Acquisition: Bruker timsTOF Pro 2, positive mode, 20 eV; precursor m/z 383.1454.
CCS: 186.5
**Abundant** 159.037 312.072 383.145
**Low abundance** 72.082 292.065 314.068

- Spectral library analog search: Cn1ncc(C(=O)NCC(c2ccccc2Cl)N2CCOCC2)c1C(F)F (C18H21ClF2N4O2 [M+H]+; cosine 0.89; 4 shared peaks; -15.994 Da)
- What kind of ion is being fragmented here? [M+H]+
- Exact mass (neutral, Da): 382.1372
- Which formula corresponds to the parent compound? C18H21ClF2N4O
- Calculated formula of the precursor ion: C18H22ClF2N4O+
- Which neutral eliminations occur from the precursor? C4H9N (pyrrolidine) to 312.072
- Which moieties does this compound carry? amide, tertiary amine, benzene ring, pyrrolidine, pyrazole, aryl chloride
- Top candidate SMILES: Cn1ncc(C(=O)NCC(c2ccccc2Cl)N2CCCC2)c1C(F)F
